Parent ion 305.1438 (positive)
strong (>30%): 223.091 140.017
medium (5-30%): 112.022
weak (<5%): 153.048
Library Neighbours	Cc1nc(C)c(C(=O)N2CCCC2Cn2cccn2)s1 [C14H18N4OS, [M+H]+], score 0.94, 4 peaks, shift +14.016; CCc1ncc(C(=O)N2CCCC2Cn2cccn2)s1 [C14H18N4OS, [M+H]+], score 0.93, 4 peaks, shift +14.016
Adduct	[M+H]+
Formula	C15H20N4OS
Smiles	Cc1cnn(CC2CCCN2C(=O)c2sc(C)nc2C)c1
Instrument	Bruker timsTOF Pro 2
Collision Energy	40 eV
Ccs	172.0
